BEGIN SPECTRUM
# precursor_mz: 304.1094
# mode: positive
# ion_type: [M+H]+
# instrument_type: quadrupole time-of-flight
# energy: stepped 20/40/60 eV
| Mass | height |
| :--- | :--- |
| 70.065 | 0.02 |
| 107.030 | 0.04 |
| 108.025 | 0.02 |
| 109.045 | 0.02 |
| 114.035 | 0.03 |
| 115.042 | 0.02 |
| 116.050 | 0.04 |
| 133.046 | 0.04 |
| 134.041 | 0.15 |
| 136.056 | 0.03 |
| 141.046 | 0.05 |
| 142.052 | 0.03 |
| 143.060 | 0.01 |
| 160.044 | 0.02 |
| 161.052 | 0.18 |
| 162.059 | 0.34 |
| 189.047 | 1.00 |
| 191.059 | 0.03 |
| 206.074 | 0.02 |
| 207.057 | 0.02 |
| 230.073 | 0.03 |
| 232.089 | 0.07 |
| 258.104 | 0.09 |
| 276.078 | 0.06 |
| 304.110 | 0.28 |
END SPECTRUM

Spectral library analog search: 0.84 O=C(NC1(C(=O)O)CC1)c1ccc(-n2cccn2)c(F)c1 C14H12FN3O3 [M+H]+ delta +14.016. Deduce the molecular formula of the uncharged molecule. C15H14FN3O3. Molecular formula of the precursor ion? C15H15FN3O3+. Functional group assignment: carboxylic acid; amide; benzene ring; pyrazole; aryl fluoride. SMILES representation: O=C(NC1(C(=O)O)CCC1)c1ccc(-n2cccn2)c(F)c1.
